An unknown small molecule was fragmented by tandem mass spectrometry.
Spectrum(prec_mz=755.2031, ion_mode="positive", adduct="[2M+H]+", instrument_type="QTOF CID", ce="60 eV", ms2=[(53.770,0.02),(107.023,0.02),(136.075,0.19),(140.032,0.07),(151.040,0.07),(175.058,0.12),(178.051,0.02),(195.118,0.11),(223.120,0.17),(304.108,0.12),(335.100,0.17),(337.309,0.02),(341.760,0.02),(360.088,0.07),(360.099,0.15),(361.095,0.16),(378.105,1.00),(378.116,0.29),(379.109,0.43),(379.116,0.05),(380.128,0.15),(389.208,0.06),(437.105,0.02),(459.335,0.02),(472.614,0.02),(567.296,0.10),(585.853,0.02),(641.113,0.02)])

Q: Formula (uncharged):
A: C18H14F3N3O3
Q: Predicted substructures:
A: amide, benzene ring, furan, pyrazole, trifluoromethyl
Q: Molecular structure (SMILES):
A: O=C(Nc1cnn(-c2cccc(C(F)(F)F)c2)c1)c1occ2c1CCOC2
